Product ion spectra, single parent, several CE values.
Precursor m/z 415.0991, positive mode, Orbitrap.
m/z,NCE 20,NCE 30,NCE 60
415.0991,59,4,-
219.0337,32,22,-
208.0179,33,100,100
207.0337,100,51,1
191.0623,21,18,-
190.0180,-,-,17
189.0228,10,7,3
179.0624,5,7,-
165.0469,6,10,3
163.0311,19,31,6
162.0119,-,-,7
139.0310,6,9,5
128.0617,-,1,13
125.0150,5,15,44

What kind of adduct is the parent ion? [M+H]+. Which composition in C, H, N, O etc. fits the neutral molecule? C20H19ClN4O2S. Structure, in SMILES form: c1nccnc1-c1nc(C(=O)NCC2(c3cccc(Cl)c3)CCOCC2)cs1.
